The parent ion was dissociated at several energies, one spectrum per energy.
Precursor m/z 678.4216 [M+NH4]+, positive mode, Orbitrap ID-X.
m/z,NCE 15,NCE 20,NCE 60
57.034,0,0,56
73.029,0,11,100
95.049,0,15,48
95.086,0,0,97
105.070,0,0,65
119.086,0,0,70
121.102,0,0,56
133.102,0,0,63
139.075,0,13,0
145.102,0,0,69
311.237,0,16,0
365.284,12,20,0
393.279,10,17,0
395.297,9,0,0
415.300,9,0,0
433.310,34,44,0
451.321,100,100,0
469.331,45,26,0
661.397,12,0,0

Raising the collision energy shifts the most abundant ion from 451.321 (C30H43O3+) to 73.029 (C3H5O2+).
1. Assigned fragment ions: 661.397 C37H57O10+, 469.331 C30H45O4+, 451.321 C30H43O3+, 433.310 C30H41O2+, 393.279 C27H37O2+, 365.284 C26H37O+, 311.237 C22H31O+, 145.102 C11H13+
2. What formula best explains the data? C37H56O10
3. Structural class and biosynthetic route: Terpenoids; Triterpenoids
4. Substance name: 26-Deoxyactein
5. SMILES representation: O1CC2(C)OC2C12CC(C)C1C(CC3(C)C4CCC5C(C)(C)C(OC6OCC(O)C(O)C6O)CCC56CC46CC(OC(C)=O)C13C)O2
6. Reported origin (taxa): Actaea racemosa, Actaea cimicifuga, Actaea elata and 3 more
